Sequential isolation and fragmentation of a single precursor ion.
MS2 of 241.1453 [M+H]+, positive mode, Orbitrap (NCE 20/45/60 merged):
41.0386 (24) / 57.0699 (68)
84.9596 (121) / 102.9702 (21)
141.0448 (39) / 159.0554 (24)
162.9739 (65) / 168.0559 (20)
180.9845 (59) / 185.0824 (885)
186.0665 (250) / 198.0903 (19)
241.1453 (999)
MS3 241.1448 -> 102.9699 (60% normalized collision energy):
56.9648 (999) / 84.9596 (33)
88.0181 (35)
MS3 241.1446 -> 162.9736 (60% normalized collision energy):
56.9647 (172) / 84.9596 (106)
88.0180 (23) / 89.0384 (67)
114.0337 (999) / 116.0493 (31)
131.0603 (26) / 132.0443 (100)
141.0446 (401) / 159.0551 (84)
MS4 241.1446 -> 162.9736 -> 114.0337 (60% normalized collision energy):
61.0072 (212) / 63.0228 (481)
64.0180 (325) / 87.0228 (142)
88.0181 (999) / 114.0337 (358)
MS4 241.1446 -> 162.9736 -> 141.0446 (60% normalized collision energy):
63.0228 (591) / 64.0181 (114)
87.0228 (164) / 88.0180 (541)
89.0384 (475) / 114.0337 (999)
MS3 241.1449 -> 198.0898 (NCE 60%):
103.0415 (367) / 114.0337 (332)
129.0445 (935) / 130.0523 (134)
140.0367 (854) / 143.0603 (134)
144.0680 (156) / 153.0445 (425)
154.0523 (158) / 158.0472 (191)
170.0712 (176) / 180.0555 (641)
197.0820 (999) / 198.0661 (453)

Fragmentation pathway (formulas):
C14H17N4+ -(C3H7)-> C11H10N4+
Molecular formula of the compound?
C14H16N4
What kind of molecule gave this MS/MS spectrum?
Organoheterocyclic compounds > Quinolines and derivatives > Imidazoquinolines
Elucidated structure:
CC(C)Cn1cnc2c(N)nc3ccccc3c21
Known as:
Imiquimod
